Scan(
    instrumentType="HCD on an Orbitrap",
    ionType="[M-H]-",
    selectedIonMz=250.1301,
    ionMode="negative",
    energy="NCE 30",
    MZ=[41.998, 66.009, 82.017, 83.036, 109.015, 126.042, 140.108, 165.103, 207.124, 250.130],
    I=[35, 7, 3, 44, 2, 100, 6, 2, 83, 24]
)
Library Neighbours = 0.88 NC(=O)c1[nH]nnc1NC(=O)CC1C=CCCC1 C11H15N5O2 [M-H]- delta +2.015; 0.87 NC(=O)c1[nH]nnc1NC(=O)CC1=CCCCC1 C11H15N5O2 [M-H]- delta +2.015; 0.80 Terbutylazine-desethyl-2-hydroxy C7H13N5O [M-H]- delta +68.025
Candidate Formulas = C6H18ClN9 (0.0 ppm), C10H21NO6 (+1.9 ppm), C11H17N5O2 (-3.4 ppm); 4 CHNOPSFCl formulas within 5 ppm
Formula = C11H17N5O2
Smiles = NC(=O)c1n[nH]nc1NC(=O)CCC1CCCC1
